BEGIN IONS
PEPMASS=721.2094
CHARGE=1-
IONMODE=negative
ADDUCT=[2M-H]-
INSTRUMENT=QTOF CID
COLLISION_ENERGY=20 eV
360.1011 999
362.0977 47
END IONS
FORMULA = C19H20ClNO4
